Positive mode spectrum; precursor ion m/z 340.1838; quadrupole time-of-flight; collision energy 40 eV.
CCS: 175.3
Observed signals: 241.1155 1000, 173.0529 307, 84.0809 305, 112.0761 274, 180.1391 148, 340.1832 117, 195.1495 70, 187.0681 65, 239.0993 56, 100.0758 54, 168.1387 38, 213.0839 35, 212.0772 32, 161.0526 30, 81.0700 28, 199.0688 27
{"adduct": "[M+H]+", "precursor_ion": "C17H24F2N3O2+", "formula": "C17H23F2N3O2", "rdbe": "7", "groups": "lactam, aniline nitrogen, pyridine, piperidine", "smiles": "O=C1CCCCN1CC1CCN(c2ccc(OC(F)F)cn2)CC1"}
